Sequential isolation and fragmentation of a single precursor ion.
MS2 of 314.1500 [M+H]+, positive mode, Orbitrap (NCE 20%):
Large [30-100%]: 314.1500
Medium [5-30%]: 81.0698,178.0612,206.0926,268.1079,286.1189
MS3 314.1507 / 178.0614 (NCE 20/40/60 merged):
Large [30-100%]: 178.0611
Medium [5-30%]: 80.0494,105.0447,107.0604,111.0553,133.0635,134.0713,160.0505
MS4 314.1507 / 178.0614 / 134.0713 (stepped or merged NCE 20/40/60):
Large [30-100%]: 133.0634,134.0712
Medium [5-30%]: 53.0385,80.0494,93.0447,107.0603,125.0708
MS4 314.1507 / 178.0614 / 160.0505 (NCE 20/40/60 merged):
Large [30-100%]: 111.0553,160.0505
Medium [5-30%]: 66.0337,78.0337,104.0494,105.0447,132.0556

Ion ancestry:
C17H20N3O3+, minus C9H12O gives C8H8N3O2+, minus CO2 gives C7H8N3+
C17H20N3O3+, minus C9H12O gives C8H8N3O2+, minus H2O gives C8H6N3O+
Neutral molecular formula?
C17H19N3O3
Translate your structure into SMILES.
CCOC(=O)c1cnn2ccc(NC(=O)C3CC=CCC3)cc12
